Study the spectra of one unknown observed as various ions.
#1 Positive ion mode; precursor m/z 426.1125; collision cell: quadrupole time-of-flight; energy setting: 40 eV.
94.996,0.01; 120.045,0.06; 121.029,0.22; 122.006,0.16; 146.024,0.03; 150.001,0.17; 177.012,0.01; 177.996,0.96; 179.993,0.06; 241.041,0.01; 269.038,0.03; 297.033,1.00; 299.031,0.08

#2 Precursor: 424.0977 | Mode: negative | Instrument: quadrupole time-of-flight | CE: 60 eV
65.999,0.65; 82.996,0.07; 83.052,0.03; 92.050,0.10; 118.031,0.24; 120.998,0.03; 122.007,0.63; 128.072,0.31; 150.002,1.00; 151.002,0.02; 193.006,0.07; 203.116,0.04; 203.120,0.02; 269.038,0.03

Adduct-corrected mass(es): 425.1052 from 426.1125 as [M+H]+, 425.1050 from 424.0977 as [M-H]-.
Q: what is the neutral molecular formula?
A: C21H19N3O5S
Q: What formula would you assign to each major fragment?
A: from the [M+H]+ precursor, 297.033 C15H9N2O3S+, 177.996 C8H4NO2S+, 150.001 C7H4NOS+, 122.006 C6H4NS+, 121.029 C7H5O2+
Q: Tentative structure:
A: O=C(Nc1ccc(C(=O)N2CCC(C(=O)O)CC2)cc1)c1ncoc1-c1cccs1
